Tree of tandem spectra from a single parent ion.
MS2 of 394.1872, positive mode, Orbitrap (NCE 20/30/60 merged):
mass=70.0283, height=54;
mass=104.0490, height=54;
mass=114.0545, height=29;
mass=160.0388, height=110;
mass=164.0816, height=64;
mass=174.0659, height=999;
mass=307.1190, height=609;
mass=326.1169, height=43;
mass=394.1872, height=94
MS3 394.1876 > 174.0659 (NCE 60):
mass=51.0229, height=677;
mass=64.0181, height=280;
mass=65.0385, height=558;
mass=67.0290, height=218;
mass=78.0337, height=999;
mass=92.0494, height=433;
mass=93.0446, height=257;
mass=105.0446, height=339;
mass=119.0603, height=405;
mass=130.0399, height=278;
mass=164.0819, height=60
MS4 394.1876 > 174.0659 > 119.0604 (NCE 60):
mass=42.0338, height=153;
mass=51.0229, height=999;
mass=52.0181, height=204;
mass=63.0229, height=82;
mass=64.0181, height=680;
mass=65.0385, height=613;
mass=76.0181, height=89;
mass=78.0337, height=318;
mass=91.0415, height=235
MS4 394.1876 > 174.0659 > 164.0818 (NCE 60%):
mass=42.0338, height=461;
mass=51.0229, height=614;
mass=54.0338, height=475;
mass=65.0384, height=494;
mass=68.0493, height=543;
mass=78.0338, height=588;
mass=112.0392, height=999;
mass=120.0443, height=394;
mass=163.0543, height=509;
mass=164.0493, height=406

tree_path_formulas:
C21H24N5O3+ -(C12H16N2O2)-> C9H8N3O+ -(C2HNO)-> C7H7N2+
1. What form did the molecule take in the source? [M+H]+
2. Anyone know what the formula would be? C21H23N5O3
3. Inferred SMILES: Cc1c(NC(=O)c2cnc3c(c2)c(C)nn3C)cccc1C(=O)N1CCOCC1
